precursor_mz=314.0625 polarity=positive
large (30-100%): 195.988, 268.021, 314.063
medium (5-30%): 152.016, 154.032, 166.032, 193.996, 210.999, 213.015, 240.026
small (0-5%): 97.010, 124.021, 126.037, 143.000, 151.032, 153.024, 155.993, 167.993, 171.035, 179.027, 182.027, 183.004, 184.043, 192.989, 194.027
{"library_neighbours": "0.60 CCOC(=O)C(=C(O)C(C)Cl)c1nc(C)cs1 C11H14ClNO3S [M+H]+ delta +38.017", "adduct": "[M+H]+", "neutral_mass": "313.0555", "candidate_formulas": "C12H15N3O3S2 (-0.8 ppm), C7H16ClN7OS2 (+1.9 ppm), C12H10ClF2N5O (+3.3 ppm), C7H15F4N3O2S2 (+3.3 ppm), C10H16ClNO8 (-3.9 ppm); 34 CHNOPSFCl formulas within 5 ppm", "formula": "C12H15N3O3S2", "smiles": "CCOC(=O)CSc1nc2sc(C)c(C)c2c(=O)n1N", "instrument": "Orbitrap ID-X", "collision_energy": "merged NCE 20/30/60"}
